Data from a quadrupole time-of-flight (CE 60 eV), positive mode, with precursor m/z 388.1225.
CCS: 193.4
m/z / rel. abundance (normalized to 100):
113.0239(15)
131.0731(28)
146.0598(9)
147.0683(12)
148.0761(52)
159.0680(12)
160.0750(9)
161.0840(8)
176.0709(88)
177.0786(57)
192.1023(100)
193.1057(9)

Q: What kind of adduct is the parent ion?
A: [M+H]+
Q: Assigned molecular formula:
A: C20H21NO5S
Q: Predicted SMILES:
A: C1CN(C(=O)C2CC2C(=O)O)C(c2cccs2)c2cc(OC)c(OC)cc21
